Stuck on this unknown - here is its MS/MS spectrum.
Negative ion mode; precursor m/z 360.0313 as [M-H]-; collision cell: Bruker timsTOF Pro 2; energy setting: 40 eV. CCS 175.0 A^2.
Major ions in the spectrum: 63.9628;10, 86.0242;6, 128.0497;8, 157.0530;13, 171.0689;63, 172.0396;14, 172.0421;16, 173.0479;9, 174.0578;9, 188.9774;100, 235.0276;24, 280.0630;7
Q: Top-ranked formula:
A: C14H16ClNO6S
Q: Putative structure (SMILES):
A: CS(=O)(=O)c1ccc(Cl)c(C(=O)N2CCOC(CC(=O)O)C2)c1
